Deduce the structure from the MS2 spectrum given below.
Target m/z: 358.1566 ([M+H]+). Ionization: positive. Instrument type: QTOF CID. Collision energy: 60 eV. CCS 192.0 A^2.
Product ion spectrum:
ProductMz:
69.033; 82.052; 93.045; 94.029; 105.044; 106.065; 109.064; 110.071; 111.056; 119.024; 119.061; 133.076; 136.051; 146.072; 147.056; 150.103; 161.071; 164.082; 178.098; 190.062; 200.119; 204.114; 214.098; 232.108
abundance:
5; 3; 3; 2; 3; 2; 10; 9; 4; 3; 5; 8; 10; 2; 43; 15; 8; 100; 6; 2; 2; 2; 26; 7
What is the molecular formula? C19H20FN3O3
In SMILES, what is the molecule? CCC(Oc1ccccc1F)C(=O)Nc1ccc(NC(=O)C2CC2)nc1
